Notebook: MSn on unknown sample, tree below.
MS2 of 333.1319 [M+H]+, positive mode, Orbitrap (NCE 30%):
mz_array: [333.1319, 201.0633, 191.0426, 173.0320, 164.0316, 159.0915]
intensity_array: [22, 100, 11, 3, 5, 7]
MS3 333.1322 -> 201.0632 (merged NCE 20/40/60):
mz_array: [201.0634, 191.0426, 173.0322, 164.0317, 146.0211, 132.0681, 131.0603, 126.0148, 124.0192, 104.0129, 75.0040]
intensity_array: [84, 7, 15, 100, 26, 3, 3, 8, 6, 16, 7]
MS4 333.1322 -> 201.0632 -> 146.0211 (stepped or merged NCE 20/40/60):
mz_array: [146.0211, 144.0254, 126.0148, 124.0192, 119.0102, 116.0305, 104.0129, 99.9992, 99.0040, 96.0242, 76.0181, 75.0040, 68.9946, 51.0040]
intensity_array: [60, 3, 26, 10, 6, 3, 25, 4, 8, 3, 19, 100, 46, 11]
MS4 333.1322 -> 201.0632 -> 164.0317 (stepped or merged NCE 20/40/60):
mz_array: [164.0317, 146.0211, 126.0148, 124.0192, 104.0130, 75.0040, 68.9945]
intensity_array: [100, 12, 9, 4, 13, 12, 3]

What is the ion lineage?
C17H16F3N4+ -(C8H8N2)-> C9H8F3N2+ -(C3H5N)-> C6H3F3N+
C17H16F3N4+ -(C8H8N2)-> C9H8F3N2+ -(FH4N)-> C9H4F2N+
formula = C17H15F3N4
smiles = Cc1nc2ccccc2n1C1CN(c2cc(C(F)(F)F)ccn2)C1
